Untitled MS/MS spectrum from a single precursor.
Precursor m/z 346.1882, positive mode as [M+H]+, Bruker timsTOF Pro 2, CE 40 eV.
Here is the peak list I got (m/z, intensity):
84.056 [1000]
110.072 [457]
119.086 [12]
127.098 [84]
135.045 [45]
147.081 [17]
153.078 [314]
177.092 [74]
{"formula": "C17H23N5O3", "smiles": "CC(NC(=O)NCC(C)(C)c1ccc2c(c1)OCO2)c1nncn1C"}
